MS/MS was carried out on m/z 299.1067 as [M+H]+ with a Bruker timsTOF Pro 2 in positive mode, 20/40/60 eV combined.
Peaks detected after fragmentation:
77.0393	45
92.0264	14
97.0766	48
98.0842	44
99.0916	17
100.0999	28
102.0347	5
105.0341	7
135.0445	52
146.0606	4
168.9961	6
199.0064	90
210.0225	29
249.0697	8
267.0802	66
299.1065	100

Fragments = 267.0802 C12H15N2O3S+; 210.0225 C9H8NO3S+; 199.0064 C8H7O4S+; 135.0445 C8H7O2+; 100.0999 C5H12N2+; 98.0842 C5H10N2+; 97.0766 C5H9N2+; 77.0393 C6H5+
Formula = C13H18N2O4S
Groups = ester; methoxy; tertiary amine; sulfonamide; benzene ring; piperazine
Smiles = COC(=O)c1ccccc1S(=O)(=O)N1CCN(C)CC1
